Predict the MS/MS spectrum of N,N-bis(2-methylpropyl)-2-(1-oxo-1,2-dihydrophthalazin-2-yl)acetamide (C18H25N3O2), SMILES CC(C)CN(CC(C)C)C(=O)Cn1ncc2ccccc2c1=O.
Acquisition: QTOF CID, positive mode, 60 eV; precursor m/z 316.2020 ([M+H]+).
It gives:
77.039 143 = C6H5+,
102.034 58,
104.026 73,
104.050 387,
129.045 95 = C8H5N2+,
130.029 107 = C8H4NO+,
132.045 1000,
159.056 730 = C9H7N2O+
